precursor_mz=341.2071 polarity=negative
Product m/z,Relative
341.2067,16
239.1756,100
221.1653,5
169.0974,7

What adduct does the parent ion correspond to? [M-H]-
So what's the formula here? C17H30N2O5
Interpreted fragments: 239.1756 C13H23N2O2-, 221.1653 C13H21N2O-, 169.0974 C8H13N2O2-
Detected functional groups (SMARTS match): ester; amide; epoxide
Structure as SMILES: CCOC(=O)C1OC1C(=O)NC(CC(C)C)C(=O)NCCC(C)C
So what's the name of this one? Aloxistatin
Instrument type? Orbitrap ID-X
Collision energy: NCE 20
